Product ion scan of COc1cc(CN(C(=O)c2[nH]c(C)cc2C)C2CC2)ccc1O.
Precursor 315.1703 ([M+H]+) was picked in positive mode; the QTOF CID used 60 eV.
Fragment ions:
66.0484[0.04] <C5H6+>; 67.0549[0.04] <C5H7+>; 77.0398[0.10] <C6H5+>; 91.0551[0.02] <C7H7+>; 93.0587[0.03] <C6H7N+>; 94.0419[1.00] <C6H6O+>; 96.0811[0.02] <C6H10N+>; 122.0369[0.99] <C7H6O2+>; 122.0610[0.24] <C7H8NO+>; 137.0603[0.85] <C8H9O2+>
